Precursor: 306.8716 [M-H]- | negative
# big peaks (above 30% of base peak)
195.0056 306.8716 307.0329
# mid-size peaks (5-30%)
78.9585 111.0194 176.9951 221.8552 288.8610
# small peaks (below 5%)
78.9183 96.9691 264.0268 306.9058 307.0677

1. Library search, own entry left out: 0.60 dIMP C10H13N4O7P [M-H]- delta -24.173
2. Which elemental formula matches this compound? C7H6Br2N2O2
3. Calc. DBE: 5
4. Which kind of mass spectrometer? Orbitrap ID-X
5. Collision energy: 20% (normalized)
